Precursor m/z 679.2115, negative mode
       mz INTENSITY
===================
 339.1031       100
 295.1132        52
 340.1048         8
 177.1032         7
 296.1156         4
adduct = [2M-H]-
formula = C15H20N2O5S
precursor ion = C30H39N4O10S2-
rdbe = 7
smiles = C(=O)(O)c1ccc(C(=O)N(CCCC)C2CCS(=O)(=O)C2)cn1
instrument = Bruker timsTOF Pro 2
collision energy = 40 eV
ccs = 249.6
